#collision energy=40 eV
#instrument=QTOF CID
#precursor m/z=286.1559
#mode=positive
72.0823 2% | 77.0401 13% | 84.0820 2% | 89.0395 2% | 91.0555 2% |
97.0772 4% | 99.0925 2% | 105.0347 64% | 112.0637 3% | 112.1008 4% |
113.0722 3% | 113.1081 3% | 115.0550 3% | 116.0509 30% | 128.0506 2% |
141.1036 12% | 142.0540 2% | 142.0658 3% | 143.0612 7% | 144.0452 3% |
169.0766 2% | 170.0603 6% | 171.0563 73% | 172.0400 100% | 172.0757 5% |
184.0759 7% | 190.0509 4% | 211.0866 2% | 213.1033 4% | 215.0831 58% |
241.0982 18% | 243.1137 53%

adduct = [M+H]+
formula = C16H19N3O2
smiles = CCN1CCN(C(=O)c2cc(-c3ccccc3)on2)CC1
